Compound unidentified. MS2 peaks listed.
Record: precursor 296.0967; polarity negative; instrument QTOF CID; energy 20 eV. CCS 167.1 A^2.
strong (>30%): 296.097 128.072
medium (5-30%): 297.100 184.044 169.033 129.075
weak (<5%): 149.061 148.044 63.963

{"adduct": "[M-H]-", "formula": "C14H19NO4S", "groups": "carboxylic acid; sulfonamide; benzene ring", "smiles": "Cc1ccccc1CS(=O)(=O)NC1(C(=O)O)CCCC1"}
